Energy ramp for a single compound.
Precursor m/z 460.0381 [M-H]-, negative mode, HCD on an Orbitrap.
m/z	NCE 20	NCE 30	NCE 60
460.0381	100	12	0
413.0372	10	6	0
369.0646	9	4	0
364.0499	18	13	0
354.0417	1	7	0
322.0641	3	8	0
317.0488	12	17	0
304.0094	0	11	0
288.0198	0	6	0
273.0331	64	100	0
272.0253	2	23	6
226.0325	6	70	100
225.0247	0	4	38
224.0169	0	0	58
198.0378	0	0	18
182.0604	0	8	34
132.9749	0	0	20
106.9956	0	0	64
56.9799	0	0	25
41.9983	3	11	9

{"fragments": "132.9749 C7HOS-, 106.9956 C6H3S-, 41.9983 CNO-", "formula": "C18H15N5O6S2", "class": "Benzenesulfonamides", "name": "Necrosulfonamide", "smiles": "COc1nccnc1NS(=O)(=O)c1ccc(NC(=O)C=Cc2ccc([N+](=O)[O-])s2)cc1"}
